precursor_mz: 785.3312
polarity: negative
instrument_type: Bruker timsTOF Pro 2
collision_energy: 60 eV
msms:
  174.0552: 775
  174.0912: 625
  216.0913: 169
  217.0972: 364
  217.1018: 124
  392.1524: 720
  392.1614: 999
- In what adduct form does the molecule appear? [2M-H]-
- Monoisotopic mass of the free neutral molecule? 393.1689
- Which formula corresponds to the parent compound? C22H23N3O4
- Precursor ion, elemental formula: C44H45N6O8-
- Putative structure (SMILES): CC(NC(=O)N(C)C(C)c1cc2ccccc2o1)c1ccc2c(c1)NC(=O)CO2
